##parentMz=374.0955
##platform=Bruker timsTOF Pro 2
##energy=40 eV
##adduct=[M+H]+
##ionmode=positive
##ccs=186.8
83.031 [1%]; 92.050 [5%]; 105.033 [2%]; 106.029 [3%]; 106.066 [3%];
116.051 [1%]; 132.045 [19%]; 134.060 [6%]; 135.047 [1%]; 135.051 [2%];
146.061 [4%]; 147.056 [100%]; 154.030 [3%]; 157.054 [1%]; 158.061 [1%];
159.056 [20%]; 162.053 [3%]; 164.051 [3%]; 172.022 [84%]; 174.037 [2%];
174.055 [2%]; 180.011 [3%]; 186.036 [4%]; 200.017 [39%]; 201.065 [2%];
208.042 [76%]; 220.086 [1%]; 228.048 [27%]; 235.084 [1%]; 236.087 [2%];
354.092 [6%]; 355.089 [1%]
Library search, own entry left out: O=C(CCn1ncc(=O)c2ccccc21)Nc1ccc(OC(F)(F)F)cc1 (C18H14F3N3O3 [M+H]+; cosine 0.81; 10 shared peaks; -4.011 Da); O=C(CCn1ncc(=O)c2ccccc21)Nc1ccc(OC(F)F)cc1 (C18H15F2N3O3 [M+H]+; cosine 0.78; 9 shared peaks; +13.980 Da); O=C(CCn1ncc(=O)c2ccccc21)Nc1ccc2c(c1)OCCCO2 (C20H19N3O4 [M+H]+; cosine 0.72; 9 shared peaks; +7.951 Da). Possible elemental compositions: C18H13F2N3O4 (+2.2 ppm), C12H15F4N3O6 (-4.0 ppm), C8H19F4N5O3S2 (+4.5 ppm); 131 CHNOPSFCl formulas within 10 ppm. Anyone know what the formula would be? C18H13F2N3O4. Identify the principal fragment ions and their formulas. 228.048 C10H8F2NO3+, 200.017 C8H4F2NO3+, 172.022 C7H4F2NO2+, 134.060 C8H8NO+, 92.050 C6H6N+. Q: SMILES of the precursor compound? O=C(CCn1ncc(=O)c2ccccc21)Nc1ccc2c(c1)OC(F)(F)O2. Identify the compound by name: N-(2,2-difluoro-1,3-dioxaindan-5-yl)-3-(4-oxo-1,4-dihydrocinnolin-1-yl)propanamide.
